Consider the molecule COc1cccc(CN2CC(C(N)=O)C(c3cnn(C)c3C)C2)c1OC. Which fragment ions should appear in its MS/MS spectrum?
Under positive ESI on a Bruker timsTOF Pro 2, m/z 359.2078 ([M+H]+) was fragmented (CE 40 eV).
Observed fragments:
strong (>30%): 136.0523
medium (5-30%): 91.0545 [C7H7+] 135.0445 [C8H7O2+] 151.0757 [C9H11O2+]
weak (<5%): 121.0651 [C8H9O+] 123.0810 [C8H11O+]
CCS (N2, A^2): 188.4
